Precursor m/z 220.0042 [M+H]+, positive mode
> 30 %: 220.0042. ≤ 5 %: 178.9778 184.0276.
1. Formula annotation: C7H7Cl2N3O
2. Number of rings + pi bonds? 5
3. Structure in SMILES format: CN1CCOc2c(Cl)nnc(Cl)c21
4. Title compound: 5,8-DICHLORO-3,4-DIHYDRO-4-METHYL-2H-PYRIDAZINO[4,5-B][1,4]OXAZINE
5. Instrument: Orbitrap ID-X
6. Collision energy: NCE 20%
